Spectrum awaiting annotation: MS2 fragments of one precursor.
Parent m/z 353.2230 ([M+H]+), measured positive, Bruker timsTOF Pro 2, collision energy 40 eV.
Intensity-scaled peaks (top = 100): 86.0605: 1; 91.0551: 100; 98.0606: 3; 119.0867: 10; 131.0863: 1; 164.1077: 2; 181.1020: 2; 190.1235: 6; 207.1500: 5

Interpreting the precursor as [M+H]+ gives M = 353.2230 - 1.0073, i.e. 352.2157 Da.
Mass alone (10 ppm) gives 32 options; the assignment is C22H28N2O2, error +1.8 ppm, RDBE 10.
Explained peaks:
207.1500 C12H19N2O+, loss of C10H10O
190.1235 C12H16NO+, loss of C10H13NO
119.0867 C9H11+, loss of C13H18N2O2
98.0606 C5H8NO+, loss of C17H21NO
91.0551 C7H7+, loss of C15H22N2O2; benzyl/tropylium
Suggested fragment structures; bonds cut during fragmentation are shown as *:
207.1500 *NCC1CN(Cc2ccccc2)CCO1
190.1235 *CC1CN(Cc2ccccc2)CCO1
119.0867 *C(CC)c1ccccc1
91.0551 *Cc1ccccc1
Spectrum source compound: C(=O)(NCC1CN(Cc2ccccc2)CCO1)C(CC)c1ccccc1, C22H28N2O2.
